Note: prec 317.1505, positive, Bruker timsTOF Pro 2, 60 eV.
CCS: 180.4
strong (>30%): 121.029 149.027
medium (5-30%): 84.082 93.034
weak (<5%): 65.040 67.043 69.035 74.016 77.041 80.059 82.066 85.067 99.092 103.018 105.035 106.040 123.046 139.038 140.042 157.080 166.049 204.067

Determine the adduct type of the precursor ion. [M+H]+. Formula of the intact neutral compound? C17H20N2O4. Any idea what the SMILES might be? O=C(O)c1ccc(C(=O)NC2CCN(C(=O)C3CC3)CC2)cc1.
